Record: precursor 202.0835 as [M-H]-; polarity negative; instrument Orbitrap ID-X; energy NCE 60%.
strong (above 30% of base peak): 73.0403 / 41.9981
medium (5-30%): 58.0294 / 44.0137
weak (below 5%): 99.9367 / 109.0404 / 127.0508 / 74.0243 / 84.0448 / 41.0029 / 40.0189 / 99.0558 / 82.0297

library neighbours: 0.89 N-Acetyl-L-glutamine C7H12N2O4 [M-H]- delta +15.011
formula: C7H13N3O4
fragments: 73.0403 C2H5N2O-, 58.0294 C2H4NO-, 44.0137 CH2NO-, 41.9981 CNO-
neutral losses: C5H7NO3 (pyroglutamic acid) to 73.0403
name: Glycyl-l-glutamine
smiles: NCC(=O)NC(CCC(N)=O)C(=O)O
